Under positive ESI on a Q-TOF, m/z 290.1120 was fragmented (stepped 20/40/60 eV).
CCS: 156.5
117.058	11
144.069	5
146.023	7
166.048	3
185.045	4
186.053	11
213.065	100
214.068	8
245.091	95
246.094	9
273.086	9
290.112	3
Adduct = [M+H]+
Candidate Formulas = C15H16FN3S (-0.6 ppm), C14H18ClF2NO (+0.8 ppm), C12H14F3N3O2 (+3.2 ppm), C9H18F3N3O2S (-8.5 ppm), C7H12F5N7 (-9.4 ppm); 29 CHNOPSFCl formulas within 10 ppm
Formula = C12H14F3N3O2
Fragments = 273.086 C12H12F3N2O2+, 245.091 C11H12F3N2O+, 186.053 C9H7F3N+, 185.045 C9H6F3N+
Smiles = n1cc(C(F)(F)F)ccc1N1CC(OC)CC1C(N)=O
